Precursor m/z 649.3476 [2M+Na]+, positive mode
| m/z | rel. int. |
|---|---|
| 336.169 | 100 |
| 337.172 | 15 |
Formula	C18H23N3O2
Precursor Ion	C36H46N6NaO4+
Instrument	Bruker timsTOF Pro 2
Collision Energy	20 eV
Ccs	264.0
